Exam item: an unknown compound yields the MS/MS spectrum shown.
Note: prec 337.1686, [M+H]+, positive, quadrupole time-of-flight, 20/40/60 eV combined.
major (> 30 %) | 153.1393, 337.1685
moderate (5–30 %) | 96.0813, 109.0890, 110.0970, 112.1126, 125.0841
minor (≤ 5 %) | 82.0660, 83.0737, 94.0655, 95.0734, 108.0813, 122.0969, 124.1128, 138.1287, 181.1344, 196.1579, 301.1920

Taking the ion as [M+H]+, the neutral mass is 337.1686 - 1.0073 = 336.1613 Da.
45 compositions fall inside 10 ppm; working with C18H25ClN2O2 (+2.6 ppm; RDBE 7).
Identify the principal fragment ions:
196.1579 C11H20N2O+, loss of C7H6ClO
153.1393 C9H17N2+, loss of C9H9ClO2
125.0841 C7H11NO+, loss of C11H15ClNO
112.1126 C7H14N+, loss of C11H12ClNO2
110.0970 C7H12N+, loss of C11H14ClNO2
109.0890 C7H11N+, loss of C11H15ClNO2
108.0813 C7H10N+, loss of C11H16ClNO2
96.0813 C6H10N+, loss of C12H16ClNO2
Here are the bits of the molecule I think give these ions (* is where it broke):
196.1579 *CC(=O)N1CCC2(CCN(C)CC2)C1
153.1393 *N1CCC2(CCN(C)CC2)C1
96.0813 *C1(*)CCN(C)CC1
Compound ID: 2-(2-chloro-6-methylphenoxy)-1-{8-methyl-2,8-diazaspiro[4.5]decan-2-yl}ethan-1-one; molecular formula C18H25ClN2O2; SMILES Cc1cccc(Cl)c1OCC(=O)N1CCC2(CCN(C)CC2)C1
